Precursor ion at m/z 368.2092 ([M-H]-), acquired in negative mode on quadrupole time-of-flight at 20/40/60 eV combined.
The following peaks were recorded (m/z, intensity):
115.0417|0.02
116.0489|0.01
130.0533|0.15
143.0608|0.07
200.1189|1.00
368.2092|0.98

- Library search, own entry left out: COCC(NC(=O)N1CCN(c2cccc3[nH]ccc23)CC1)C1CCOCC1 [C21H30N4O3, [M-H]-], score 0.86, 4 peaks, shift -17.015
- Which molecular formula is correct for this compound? C20H27N5O2
- Product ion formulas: 200.1189 C12H14N3-, 143.0608 C9H7N2-, 130.0533 C8H6N2-
- Which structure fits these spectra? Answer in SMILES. O=C(CNC(=O)N1CCN(c2cccc3[nH]ccc23)CC1)N1CCCCC1
- Substance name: 4-(1H-indol-4-yl)-N-[2-oxo-2-(piperidin-1-yl)ethyl]piperazine-1-carboxamide
